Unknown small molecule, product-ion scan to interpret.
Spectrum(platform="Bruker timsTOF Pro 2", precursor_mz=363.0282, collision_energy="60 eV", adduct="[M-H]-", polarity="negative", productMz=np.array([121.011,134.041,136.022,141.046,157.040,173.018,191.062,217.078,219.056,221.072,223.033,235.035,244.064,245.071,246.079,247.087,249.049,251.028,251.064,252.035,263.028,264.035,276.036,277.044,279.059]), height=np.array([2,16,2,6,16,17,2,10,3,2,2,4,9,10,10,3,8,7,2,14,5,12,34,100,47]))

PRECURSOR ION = C16H12FN2O3S2-
FRAGMENTS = 279.059 C16H11N2OS-; 277.044 C16H9N2OS-; 263.028 C15H7N2OS-; 251.028 C14H7N2OS-; 249.049 C15H9N2S-; 173.018 C9H5N2S-
FORMULA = C16H13FN2O3S2
SMILES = O=c1[nH]c(Cc2ccccc2F)nc2sc3c(c12)CCS(=O)(=O)C3
